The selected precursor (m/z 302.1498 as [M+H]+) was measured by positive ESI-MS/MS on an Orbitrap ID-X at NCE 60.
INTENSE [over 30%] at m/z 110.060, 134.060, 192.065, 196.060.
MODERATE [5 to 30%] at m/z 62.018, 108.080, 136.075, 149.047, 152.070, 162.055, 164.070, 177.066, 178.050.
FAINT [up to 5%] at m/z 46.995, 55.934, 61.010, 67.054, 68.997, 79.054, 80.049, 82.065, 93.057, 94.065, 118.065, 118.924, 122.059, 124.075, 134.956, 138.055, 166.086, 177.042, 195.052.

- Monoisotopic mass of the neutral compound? 301.1426
- Which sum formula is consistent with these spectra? C16H19N3O3
- Peak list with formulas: 192.065 C10H10NO3+, 134.060 C8H8NO+, 110.060 C6H8NO+
- Precursor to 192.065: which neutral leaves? C6H10N2
- Which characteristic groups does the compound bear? amide; methoxy; pyridine
- Putative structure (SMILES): C1Cc2c(C(=O)NCCn3cccc3)c(OC)cc(=O)n2C1
